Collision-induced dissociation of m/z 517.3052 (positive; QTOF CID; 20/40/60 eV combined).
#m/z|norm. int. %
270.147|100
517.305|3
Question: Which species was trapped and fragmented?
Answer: [2M+Na]+
Question: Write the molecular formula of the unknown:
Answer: C15H21NO2
Question: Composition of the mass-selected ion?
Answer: C30H42N2NaO4+
Question: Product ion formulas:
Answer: 270.147 C15H21NNaO2+
